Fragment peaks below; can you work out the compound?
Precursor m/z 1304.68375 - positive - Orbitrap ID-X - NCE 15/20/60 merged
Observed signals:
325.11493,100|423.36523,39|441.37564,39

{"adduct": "[M+NH4]+", "formula": "C60H102O29", "smiles": "CC(CCC(OC1OC(COC2OC(CO)C(O)C(O)C2O)C(O)C(O)C1OC1OC(CO)C(O)C(O)C1O)C(C)(C)O)C1CCC2(C)C3CC=C4C(CCC(OC5OC(CO)C(OC6OC(CO)C(O)C(O)C6O)C(O)C5O)C4(C)C)C3(C)C(O)CC12C", "name": "Isomogroside V"}
